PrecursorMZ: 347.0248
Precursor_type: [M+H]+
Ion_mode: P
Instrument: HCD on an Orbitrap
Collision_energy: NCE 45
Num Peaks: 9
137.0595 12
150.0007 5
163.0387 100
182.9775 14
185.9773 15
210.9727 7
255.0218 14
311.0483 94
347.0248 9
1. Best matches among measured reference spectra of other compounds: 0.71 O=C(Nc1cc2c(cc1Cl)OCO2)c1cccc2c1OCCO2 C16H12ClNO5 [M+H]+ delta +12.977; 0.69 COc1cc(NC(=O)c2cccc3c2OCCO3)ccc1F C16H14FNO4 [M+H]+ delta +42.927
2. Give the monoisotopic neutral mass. 346.0179
3. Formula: C16H11ClN2O3S
4. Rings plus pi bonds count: 12
5. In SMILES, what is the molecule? O=C(Nc1ccc(Cl)c2ncsc12)c1ccc2c(c1)OCCO2
